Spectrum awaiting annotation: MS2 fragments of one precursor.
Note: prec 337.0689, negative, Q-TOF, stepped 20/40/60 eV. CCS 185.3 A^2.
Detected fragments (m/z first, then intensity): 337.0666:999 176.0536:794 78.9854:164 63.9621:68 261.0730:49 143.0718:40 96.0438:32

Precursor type [M-H]-; M(neutral) = 337.0689 + 1.0073 = 338.0762 Da.
A 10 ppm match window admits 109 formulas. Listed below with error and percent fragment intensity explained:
C9H17F3N2O6S +0.7 ppm, 100%
C15H18N2O3S2 +0.9 ppm, 100%
C12H19FN2O4S2 -2.5 ppm, 100%
C10H13F3N6O2S -3.3 ppm, 100%
Fragment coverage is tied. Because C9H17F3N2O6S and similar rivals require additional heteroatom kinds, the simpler C15H18N2O3S2 is chosen (+0.9 ppm; RDBE 8).
Fragment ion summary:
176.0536 C10H10NS-, loss of C5H7NO3S
96.0438 C5H6NO-, loss of C10H11NO2S2
78.9854 CH3O2S-, loss of C14H14N2OS
63.9621 O2S-, loss of C15H17N2OS
The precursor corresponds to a C15H18N2O3S2 species with structure Cc1sc(-n2cccc2)c(C(=O)NC2CCS(=O)(=O)C2)c1C.
